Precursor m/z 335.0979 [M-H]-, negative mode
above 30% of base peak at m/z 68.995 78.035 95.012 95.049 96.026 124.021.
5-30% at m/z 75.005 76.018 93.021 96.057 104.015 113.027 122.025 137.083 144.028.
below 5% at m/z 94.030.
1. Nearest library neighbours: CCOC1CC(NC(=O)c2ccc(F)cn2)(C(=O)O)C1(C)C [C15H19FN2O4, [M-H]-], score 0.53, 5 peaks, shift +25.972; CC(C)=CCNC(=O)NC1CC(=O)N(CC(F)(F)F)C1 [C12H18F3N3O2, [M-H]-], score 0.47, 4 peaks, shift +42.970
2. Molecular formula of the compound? C12H15F3N4O4
3. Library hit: 3-methyl-7-(4,4,4-trifluoro-3-methoxybutanoyl)-5H,6H,7H,8H-[1,2,4]triazolo[4,3-a]pyrazine-6-carboxylic acid
4. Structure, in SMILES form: COC(CC(=O)N1Cc2nnc(C)n2CC1C(=O)O)C(F)(F)F
5. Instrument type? Bruker timsTOF Pro 2
6. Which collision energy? 60 eV
7. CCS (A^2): 169.7
